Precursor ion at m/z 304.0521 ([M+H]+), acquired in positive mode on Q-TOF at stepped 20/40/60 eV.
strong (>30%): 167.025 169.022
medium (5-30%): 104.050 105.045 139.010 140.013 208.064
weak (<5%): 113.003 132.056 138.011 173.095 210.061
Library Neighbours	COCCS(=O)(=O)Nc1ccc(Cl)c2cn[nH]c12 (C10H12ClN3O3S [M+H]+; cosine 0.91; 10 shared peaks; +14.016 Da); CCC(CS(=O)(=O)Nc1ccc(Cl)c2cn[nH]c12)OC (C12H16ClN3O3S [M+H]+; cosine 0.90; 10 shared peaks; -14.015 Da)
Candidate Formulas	C11H14ClN3O3S (+1.3 ppm), C7H15FN3O5PS (-1.9 ppm), C7H12F3N5OS2 (+4.2 ppm), C7H12F2N3O6P (+5.4 ppm), C12H9N5O3S (+7.3 ppm); 60 CHNOPSFCl formulas within 10 ppm
Formula	C11H14ClN3O3S
Fragments	132.056 C7H6N3+
Smiles	COC(C)CS(=O)(=O)Nc1cc(Cl)cc2cn[nH]c12
